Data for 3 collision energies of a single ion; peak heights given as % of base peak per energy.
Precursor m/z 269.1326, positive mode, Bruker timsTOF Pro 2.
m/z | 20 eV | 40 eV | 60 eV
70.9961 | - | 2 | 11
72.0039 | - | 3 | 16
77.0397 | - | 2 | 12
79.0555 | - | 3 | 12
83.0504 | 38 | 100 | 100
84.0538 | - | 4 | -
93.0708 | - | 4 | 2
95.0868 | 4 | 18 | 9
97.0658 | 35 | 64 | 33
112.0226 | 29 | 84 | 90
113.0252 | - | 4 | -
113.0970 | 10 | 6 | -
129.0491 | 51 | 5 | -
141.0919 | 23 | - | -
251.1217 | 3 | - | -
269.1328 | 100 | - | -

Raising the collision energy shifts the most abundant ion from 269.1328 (C13H21N2O2S+) to 83.0504 (C5H7O+).
Adduct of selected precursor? [M+H]+
Which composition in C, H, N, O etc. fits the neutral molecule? C13H20N2O2S
Report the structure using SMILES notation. Cc1csc(CNC(=O)C(C)C2CCOCC2)n1
